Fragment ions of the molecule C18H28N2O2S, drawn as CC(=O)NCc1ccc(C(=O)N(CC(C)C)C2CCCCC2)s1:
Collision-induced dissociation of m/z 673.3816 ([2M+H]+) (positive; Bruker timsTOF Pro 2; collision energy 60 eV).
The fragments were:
# big peaks, > 30 %
196.0797 [C10H14NOS+], 184.0795 [C9H14NOS+], 278.1586 [C16H24NOS+], 266.1579 [C15H24NOS+], 97.0111 [C5H5S+], 250.1628 [C15H24NS+]
# mid-size peaks, 5–30 %
154.1596 [C10H20N+], 182.0282 [C8H8NO2S+], 337.1947 [C18H29N2O2S+], 255.1164 [C12H19N2O2S+], 181.0444 [C8H9N2OS+]
# small peaks, ≤ 5 %
140.0167 [C6H6NOS+], 112.0214 [C5H6NS+], 128.0162
